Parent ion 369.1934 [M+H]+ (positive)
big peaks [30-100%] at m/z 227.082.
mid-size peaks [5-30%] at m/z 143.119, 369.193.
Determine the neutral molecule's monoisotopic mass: 368.1848
Formulas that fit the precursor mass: C19H32Cl2F2 (+3.3 ppm), C20H24N4O3 (+3.5 ppm), C17H28ClF3N2O (+5.2 ppm), C14H25N8O2P (+6.3 ppm), C13H29FN6OS2 (+8.9 ppm); 56 CHNOPSFCl formulas within 10 ppm
Deduce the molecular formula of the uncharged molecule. C20H24N4O3
Which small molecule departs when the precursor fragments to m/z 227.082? C7H14N2O
Top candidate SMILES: Cc1ccc(Oc2ccc(NC(=O)N3CCN4CCOCC4C3)cn2)cc1
So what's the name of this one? N-[6-(4-methylphenoxy)pyridin-3-yl]-octahydropyrazino[2,1-c][1,4]oxazine-8-carboxamide
MS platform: Bruker timsTOF Pro 2
Which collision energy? 20 eV
CCS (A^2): 200.6
